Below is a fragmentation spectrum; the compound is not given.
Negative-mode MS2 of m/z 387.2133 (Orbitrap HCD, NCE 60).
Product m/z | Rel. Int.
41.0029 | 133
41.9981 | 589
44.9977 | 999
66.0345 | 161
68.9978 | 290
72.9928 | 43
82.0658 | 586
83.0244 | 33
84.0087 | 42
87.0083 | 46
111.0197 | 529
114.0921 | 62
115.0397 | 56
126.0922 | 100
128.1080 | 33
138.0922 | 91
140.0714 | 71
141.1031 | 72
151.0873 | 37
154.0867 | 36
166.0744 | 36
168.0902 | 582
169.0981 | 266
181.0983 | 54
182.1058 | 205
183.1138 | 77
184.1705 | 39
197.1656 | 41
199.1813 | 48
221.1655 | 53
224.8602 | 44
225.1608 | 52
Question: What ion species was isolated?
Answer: [M+HCOO]-
Question: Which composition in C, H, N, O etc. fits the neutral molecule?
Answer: C17H30N2O5
Question: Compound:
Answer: Aloxistatin
Question: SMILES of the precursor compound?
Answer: O=C(OCC)C1OC1C(=O)NC(CC(C)C)C(=O)NCCC(C)C
